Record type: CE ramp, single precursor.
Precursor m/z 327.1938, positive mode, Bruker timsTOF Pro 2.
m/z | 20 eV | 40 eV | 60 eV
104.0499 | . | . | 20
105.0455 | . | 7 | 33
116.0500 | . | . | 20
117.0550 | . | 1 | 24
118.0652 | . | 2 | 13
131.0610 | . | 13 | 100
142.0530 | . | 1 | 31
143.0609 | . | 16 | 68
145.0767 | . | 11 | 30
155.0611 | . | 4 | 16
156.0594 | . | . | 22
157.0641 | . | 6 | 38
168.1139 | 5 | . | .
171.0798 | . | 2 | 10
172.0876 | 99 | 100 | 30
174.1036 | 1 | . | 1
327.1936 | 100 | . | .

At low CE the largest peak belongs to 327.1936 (C17H23N6O+); by high CE, 131.0610 (C8H7N2+) is largest.
{"adduct": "[M+H]+", "fragments": "172.0876 C10H10N3+, 155.0611 C10H7N2+, 143.0609 C9H7N2+, 142.0530 C9H6N2+, 131.0610 C8H7N2+, 105.0455 C6H5N2+, 104.0499 C7H6N+", "formula": "C17H22N6O", "smiles": "CN1C(=O)NC2CN(Cc3cn(C)nc3-c3cccnc3)CCC21"}
